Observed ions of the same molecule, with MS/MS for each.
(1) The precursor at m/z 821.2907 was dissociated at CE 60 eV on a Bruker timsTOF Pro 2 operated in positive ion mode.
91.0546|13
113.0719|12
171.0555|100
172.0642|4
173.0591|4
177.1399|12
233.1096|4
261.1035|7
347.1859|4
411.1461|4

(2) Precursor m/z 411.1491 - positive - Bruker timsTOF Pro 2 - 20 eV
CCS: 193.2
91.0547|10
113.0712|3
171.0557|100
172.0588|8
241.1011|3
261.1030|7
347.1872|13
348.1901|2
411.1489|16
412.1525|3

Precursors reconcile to 410.1417 from 821.2907 as [2M+H]+, 410.1418 from 411.1491 as [M+H]+.
{"formula": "C21H22N4O3S", "fragments": "from the [2M+H]+ precursor, 171.0555 C10H7N2O+, 113.0719 C5H9N2O+, 91.0546 C7H7+", "smiles": "O=C(c1c[nH]nc1-c1ccccc1)N1CCN(S(=O)(=O)Cc2ccccc2)CC1"}
